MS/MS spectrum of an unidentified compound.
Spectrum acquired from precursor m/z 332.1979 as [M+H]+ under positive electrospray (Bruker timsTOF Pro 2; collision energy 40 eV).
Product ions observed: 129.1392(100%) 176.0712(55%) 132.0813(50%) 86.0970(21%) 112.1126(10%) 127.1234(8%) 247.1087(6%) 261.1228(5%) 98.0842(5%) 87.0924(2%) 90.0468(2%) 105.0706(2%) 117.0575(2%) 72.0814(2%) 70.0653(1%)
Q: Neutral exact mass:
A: 331.1896
Q: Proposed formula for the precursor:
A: C18H26N3O3+
Q: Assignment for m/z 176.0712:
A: C10H10NO2+
Q: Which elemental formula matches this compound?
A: C18H25N3O3
Q: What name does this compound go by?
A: 3-{4-[2-(2-ethyl-4-methylpiperazin-1-yl)-2-oxoethyl]phenyl}-1,3-oxazolidin-2-one
Q: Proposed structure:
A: CCC1CN(C)CCN1C(=O)Cc1ccc(N2CCOC2=O)cc1
